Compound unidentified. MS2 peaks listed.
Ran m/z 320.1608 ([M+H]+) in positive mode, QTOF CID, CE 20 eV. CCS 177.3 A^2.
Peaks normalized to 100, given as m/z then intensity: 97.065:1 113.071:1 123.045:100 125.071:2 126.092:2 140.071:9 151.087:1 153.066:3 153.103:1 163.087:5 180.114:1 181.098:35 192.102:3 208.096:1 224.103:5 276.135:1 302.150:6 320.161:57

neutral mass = 319.1532
precursor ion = C16H22N3O4+
fragments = 302.150 C16H20N3O3+, 224.103 C10H14N3O3+, 181.098 C9H13N2O2+, 140.071 C7H10NO2+, 123.045 C7H7O2+
neutral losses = H2O (water) to 302.150
formula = C16H21N3O4
rdbe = 8
groups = amide, furan, pyrazole
smiles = CCn1cc(OC2COCC2NC(=O)c2cc(C)c(C)o2)cn1
